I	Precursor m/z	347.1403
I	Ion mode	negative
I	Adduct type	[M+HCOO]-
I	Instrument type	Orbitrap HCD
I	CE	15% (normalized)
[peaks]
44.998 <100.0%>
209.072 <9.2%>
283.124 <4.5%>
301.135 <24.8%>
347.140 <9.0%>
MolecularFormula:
C17H19FN2O2
Can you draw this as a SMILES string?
O=C(NCc1ccc(F)cc1)NCC(O)Cc1ccccc1
